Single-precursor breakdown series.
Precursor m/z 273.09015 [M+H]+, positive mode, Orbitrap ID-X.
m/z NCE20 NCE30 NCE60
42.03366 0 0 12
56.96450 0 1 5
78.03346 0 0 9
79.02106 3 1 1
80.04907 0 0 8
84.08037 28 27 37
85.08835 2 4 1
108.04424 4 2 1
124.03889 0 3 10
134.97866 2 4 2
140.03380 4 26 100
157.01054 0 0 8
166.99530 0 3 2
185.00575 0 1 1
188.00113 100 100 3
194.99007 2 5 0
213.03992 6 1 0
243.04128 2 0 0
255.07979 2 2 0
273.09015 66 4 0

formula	C11H16N2O4S
smiles	c1c(S(=O)(=O)N2CCCCC2)cn(C)c1C(=O)O
